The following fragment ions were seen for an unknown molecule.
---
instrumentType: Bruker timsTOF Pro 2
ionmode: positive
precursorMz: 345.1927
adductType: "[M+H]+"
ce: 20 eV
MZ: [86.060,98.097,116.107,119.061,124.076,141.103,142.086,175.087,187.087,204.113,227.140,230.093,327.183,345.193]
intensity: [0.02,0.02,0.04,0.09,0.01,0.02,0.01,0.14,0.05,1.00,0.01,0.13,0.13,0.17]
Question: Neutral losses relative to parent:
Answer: H2O (water) to 327.183
Question: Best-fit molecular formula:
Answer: C18H24N4O3
Question: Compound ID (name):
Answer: 3-[(3-hydroxycyclopentyl)methyl]-1-[2-(3-phenyl-1,2,4-oxadiazol-5-yl)propyl]urea
Question: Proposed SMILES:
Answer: C(C)(CNC(=O)NCC1CCC(O)C1)c1nc(-c2ccccc2)no1
